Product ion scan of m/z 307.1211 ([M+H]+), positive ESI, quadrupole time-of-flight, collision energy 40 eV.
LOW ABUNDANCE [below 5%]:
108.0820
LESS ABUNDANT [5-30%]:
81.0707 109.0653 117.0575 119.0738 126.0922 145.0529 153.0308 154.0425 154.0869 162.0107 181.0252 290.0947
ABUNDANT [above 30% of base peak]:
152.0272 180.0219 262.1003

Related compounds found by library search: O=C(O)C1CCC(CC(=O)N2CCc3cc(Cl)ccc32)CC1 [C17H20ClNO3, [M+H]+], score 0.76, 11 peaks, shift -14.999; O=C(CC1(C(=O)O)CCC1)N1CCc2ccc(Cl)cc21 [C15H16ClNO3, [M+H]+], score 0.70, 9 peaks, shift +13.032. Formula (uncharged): C16H19ClN2O2. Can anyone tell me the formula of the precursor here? C16H20ClN2O2+. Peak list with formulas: 262.1003 C15H17ClNO+; 180.0219 C9H7ClNO+; 162.0107 C9H5ClN+; 152.0272 C8H7ClN+; 126.0922 C7H12NO+. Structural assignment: NC(=O)C1CCCC(C(=O)N2CCc3cc(Cl)ccc32)C1.
